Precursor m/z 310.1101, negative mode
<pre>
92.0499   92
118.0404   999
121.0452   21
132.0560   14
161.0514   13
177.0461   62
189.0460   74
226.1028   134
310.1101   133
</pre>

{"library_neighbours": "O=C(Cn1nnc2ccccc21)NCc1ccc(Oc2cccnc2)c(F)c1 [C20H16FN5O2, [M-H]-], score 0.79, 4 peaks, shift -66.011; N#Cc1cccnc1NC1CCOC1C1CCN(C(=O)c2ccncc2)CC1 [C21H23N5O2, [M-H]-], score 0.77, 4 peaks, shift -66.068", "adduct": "[M-H]-", "formula": "C16H14FN5O", "precursor_ion": "C16H13FN5O-", "smiles": "CC(=NNC(=O)Cn1nc2ccccc2n1)c1ccc(F)cc1", "instrument": "Orbitrap ID-X", "collision_energy": "NCE 30"}
